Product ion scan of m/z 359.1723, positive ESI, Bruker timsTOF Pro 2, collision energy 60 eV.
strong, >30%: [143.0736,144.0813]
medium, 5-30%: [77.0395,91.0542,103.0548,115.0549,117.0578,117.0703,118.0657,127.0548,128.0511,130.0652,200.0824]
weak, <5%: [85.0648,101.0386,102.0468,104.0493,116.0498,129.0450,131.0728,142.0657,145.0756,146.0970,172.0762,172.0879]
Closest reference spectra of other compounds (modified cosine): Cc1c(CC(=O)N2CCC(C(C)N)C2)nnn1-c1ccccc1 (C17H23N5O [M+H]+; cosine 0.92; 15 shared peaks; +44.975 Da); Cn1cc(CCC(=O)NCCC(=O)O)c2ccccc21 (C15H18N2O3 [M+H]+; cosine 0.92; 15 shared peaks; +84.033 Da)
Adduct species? [M+H]+
What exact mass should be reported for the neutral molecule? 358.1641
Deduce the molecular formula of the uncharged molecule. C18H22N4O4
Elemental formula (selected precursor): C18H23N4O4+
Hallmark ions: 77.0395 = phenyl
Translate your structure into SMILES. Cc1c(CC(=O)N(CC(=O)O)C2CCOCC2)nnn1-c1ccccc1
